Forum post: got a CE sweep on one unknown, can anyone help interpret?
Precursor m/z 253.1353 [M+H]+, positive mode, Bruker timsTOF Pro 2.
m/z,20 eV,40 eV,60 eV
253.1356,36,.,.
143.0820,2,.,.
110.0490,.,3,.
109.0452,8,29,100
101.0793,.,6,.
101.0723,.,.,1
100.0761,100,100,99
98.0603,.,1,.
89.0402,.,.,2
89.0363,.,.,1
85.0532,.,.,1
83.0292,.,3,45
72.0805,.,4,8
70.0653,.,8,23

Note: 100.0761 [C5H10NO+] is the top peak at low CE, replaced by 109.0452 [C7H6F+] once the energy is high.
Question: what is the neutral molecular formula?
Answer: C13H17FN2O2
Question: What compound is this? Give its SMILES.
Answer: O=C(CN1CCOCC1)NCc1ccc(F)cc1
